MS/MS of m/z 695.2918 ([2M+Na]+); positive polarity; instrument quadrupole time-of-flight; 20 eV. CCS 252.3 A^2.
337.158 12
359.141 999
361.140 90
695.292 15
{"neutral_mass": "336.1508", "formula": "C17H24N2O3S", "rdbe": "7"}
